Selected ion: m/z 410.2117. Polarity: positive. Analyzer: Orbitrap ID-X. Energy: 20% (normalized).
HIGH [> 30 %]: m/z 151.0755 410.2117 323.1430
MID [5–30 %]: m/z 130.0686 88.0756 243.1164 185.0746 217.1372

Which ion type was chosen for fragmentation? [M+H]+. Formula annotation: C20H31N3O4S. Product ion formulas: 323.1430 C16H23N2O3S+, 243.1164 C11H19N2O2S+, 151.0755 C9H11O2+, 130.0686 C6H12NS+, 88.0756 C4H10NO+. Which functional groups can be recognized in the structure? methoxy, tertiary amine, urea, thioether, benzene ring, morpholine. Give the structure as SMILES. COc1ccc(CNC(=O)NCC2(N3CCOCC3)CCSCC2)cc1OC.
